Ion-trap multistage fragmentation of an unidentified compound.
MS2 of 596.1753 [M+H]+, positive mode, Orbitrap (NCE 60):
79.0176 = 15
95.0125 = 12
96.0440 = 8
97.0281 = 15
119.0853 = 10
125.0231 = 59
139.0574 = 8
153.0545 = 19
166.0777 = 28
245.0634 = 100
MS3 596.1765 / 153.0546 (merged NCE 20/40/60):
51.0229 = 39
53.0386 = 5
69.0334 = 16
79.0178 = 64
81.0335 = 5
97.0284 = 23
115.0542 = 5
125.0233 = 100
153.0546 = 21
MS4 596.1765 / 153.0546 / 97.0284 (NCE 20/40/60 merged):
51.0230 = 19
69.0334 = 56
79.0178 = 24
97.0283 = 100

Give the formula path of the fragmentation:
C31H34NO7S2+, minus C23H25NO4S2 gives C8H9O3+, minus C3H4O gives C5H5O2+
{"formula": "C31H33NO7S2", "smiles": "CCOC(=O)c1ccc(CN(Cc2ccc(-c3cccc(S(C)(=O)=O)c3)cc2)S(=O)(=O)c2c(C)cc(C)cc2C)o1"}
